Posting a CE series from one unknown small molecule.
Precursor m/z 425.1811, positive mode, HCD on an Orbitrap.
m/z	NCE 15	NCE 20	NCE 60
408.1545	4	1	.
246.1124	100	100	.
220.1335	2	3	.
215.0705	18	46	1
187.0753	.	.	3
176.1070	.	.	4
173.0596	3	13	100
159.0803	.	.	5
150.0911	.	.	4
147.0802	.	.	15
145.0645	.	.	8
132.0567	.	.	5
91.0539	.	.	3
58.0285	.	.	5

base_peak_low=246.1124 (C14H16NO3+); base_peak_high=173.0596 (C11H9O2+)
Question: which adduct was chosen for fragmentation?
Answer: [M+H]+
Question: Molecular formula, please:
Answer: C22H24N4O5
Question: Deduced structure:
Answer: COc1ccc(C2C(C(=O)Nc3cccc(C(=O)NC(N)=O)c3)CCC(=O)N2C)cc1
